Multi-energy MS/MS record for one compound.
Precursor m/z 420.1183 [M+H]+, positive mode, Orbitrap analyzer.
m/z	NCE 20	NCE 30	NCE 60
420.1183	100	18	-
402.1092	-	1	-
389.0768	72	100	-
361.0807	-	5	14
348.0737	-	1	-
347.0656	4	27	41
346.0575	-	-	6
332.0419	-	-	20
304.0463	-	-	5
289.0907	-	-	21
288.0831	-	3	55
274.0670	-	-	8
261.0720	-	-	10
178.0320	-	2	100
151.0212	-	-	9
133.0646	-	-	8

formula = C20H19F2N3O3S
smiles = CNC(=O)CSc1ncc(-c2ccc(OC)cc2)n1-c1ccc(OC(F)F)cc1
